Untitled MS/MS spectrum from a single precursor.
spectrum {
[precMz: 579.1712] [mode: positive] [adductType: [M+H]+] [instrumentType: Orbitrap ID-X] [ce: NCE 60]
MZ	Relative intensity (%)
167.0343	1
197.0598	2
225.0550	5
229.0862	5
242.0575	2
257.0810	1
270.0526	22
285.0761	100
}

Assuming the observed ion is [M+H]+, M is 579.1712 - 1.0073 = 578.1639 Da.
396 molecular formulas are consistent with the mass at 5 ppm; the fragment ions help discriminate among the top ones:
C30H33Cl2FO6 +0.2 ppm, 100%
C29H24F6N2O4 -0.2 ppm, 100%
C30H31N2O6PS -0.2 ppm, 100%
C27H21F3N8O4 +0.2 ppm, 100%
C27H30O14 +0.6 ppm, 100%
Equal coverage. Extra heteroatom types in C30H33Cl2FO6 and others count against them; C27H30O14 stands (+0.6 ppm, RDBE 13).
Fragment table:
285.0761 C16H13O5+, loss of C11H18O9
270.0526 C15H10O5+, loss of C12H21O9
225.0550 C14H9O3+, loss of C13H22O11
Record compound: 6''-O-xylosyl-glycitin [C27H30O14] COc1cc2c(=O)c(-c3ccc(O)cc3)coc2cc1OC1OC(COC2OCC(O)C(O)C2O)C(O)C(O)C1O
Stereochemistry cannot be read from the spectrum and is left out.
